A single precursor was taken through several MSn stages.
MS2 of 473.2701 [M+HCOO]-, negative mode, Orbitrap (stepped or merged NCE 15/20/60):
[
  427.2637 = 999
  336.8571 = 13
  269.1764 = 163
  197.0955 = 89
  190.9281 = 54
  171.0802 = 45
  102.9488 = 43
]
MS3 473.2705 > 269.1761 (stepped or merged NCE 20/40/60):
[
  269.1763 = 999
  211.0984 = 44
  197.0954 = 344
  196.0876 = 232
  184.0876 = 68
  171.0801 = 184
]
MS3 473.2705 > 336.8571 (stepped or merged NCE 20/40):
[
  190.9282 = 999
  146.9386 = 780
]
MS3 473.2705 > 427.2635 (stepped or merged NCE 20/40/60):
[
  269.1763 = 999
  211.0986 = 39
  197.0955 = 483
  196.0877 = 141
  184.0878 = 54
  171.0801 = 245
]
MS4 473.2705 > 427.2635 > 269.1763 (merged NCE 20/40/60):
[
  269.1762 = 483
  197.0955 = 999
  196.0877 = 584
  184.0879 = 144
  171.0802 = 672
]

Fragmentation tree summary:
C24H37N6O2S- -(CH2O2)-> C23H35N6S- -(C7H14N2S)-> C16H21N4-
Formula: C23H36N6S
Class: Piperazines
Name: D-I03
Smiles: CCN(CC)CCNC(=S)Nc1ccc2nc(N3CCN(CC)CC3)cc(C)c2c1
